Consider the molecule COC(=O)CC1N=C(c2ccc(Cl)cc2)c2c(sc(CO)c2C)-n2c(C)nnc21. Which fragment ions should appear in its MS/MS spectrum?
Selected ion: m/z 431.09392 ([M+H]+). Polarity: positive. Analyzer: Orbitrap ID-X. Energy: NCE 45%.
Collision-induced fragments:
mass	Abundance
234.06928	96
305.05096	90
329.06305	95
341.06262	339
357.05741	454
358.06510	999
371.07275	146
